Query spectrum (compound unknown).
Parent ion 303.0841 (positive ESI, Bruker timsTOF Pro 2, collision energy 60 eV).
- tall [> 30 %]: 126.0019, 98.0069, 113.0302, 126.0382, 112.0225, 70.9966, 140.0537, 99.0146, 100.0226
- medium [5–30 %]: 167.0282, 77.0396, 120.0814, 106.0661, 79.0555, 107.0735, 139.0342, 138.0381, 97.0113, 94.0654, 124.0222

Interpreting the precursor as [M+H]+ gives M = 303.0841 - 1.0073, i.e. 302.0768 Da.
Only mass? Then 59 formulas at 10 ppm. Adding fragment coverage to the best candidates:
C12H16ClFN4S 0.0 ppm, 100%
C7H13F3N6O2S -1.5 ppm, 96%
C10H12F2N6OS +2.3 ppm, 100%
C12H18N2O3S2 +3.1 ppm, 100%
C8H17F2N4O2PS -3.2 ppm, 96%
Tied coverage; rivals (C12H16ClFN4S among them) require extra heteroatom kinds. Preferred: C12H18N2O3S2, +3.1 ppm, RDBE 5.
Product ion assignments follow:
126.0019 C5H4NOS+, loss of C7H15NO2S
113.0302 C5H7NS+, loss of C7H12NO3S
112.0225 C5H6NS+, loss of C7H13NO3S
99.0146 C4H5NS+, loss of C8H14NO3S
98.0069 C4H4NS+, loss of C8H15NO3S
The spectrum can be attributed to N-cyclopropyl-N-(1-methanesulfonylpropan-2-yl)-4-methyl-1,3-thiazole-5-carboxamide, C12H18N2O3S2, Cc1ncsc1C(=O)N(C(C)CS(C)(=O)=O)C1CC1.
